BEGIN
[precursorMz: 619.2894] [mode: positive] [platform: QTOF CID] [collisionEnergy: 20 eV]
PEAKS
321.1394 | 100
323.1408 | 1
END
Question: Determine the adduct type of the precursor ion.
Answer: [2M+Na]+
Question: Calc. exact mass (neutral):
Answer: 298.1493
Question: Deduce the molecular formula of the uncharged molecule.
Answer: C15H20F2N2O2
Question: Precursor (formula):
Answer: C30H40F4N4NaO4+
